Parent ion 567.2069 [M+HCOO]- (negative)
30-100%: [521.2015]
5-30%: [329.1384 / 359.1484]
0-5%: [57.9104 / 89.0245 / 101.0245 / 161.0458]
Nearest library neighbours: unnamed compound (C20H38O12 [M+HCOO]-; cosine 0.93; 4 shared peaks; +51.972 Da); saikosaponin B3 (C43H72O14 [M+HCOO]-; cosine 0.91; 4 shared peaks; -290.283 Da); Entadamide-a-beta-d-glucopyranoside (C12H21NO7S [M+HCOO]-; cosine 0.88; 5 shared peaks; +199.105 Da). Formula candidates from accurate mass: C26H36ClF4O2P (+1.8 ppm), C26H34O11 (-2.7 ppm), C24H34ClF3N2O5 (-4.1 ppm); 202 CHNOPSFCl formulas within 5 ppm. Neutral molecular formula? C26H34O11. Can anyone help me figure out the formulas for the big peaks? 521.2015 C26H33O11-, 359.1484 C20H23O6-, 329.1384 C19H21O5-. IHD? 10. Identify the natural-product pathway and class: Shikimates and Phenylpropanoids / Lignans / Arylnaphthalene and aryltetralin lignans. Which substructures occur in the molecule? phenol, alcohol, methoxy, glycoside, benzene ring. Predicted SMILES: COc1cc(C2c3cc(O)c(OC)cc3CC(CO)C2COC2OC(CO)C(O)C(O)C2O)ccc1O. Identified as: Isolariciresinol 9'-O-glucoside. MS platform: Orbitrap ID-X. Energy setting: NCE 20.
